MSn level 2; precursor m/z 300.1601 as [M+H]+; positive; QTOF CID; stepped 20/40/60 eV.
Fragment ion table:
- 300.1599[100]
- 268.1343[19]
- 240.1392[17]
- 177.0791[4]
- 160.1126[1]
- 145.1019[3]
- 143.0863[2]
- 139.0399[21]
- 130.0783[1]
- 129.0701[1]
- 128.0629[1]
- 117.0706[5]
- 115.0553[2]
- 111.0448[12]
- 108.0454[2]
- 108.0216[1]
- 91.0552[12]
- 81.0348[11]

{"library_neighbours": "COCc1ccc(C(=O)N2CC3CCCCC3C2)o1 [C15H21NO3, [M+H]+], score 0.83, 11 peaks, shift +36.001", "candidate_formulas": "C12H27Cl2N3O (-1.0 ppm), C10H23ClFN5O2 (+1.3 ppm), C18H21NO3 (+2.3 ppm), C11H26FN3OS2 (+9.0 ppm); 25 CHNOPSFCl formulas within 10 ppm", "formula": "C18H21NO3", "neutral_losses": "CH4O (methanol) to 268.1343", "diagnostic_ions": "91.0552 = benzyl/tropylium", "smiles": "COCc1ccc(C(=O)N2CCC(Cc3ccccc3)C2)o1"}
